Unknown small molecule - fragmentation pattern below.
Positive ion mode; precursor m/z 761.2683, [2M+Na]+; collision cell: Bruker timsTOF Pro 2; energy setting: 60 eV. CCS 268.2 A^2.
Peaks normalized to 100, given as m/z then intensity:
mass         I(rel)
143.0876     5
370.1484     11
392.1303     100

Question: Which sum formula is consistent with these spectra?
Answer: C21H23NO3S
Question: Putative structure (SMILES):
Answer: CCS(=O)(=O)c1cccc(CC(=O)N2CC3CCC2c2ccccc23)c1
